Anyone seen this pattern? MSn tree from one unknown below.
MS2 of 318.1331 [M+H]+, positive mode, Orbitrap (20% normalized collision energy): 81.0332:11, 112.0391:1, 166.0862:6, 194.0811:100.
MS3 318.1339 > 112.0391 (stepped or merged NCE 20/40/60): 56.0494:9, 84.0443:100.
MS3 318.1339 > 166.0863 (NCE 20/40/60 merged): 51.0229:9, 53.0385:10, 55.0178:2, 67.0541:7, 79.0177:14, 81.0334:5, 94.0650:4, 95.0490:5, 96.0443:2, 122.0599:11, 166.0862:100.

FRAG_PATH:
C17H20NO5+ -(C12H14O3)-> C5H6NO2+
C17H20NO5+ -(C8H8O3)-> C9H12NO2+
FORMULA: C17H19NO5
SMILES: COc1ccccc1OCc1ccc(C(=O)N2CCOCC2)o1
